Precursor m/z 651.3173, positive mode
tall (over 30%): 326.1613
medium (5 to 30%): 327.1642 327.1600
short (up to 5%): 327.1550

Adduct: [2M+H]+
Formula: C17H19N5O2
Fragments: 326.1613 C17H20N5O2+
Instrument: Bruker timsTOF Pro 2
Collision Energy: 20 eV
Ccs: 250.6
